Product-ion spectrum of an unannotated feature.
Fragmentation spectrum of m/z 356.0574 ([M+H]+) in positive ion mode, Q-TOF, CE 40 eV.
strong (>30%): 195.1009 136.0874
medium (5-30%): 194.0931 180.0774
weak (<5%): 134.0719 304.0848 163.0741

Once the [M+H]+ adduct is accounted for, M = 356.0574 - 1.0073 = 355.0501 Da.
Mass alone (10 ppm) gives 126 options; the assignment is C15H15Cl2N3O3, error +3.0 ppm, RDBE 9.
Assign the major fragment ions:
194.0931 C9H12N3O2+, loss of C6H4Cl2O
180.0774 C8H10N3O2+, loss of C7H6Cl2O
136.0874 C7H10N3+, loss of C8H6Cl2O3
134.0719 C7H8N3+, loss of C8H8Cl2O3
Substructure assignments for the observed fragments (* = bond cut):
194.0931 *Cc1nnc2n1CCC(C(=O)OC)C2
180.0774 *c1nnc2n1CCC(C(=O)OC)C2
136.0874 *Cc1nnc2n1CCC(*)C2
134.0719 *Cc1nnc2n1CCC(*)C2
On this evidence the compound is methyl 3-[(2,4-dichlorophenoxy)methyl]-5H,6H,7H,8H-[1,2,4]triazolo[4,3-a]pyridine-7-carboxylate (C15H15Cl2N3O3), SMILES COC(=O)C1CCn2c(COc3ccc(Cl)cc3Cl)nnc2C1.
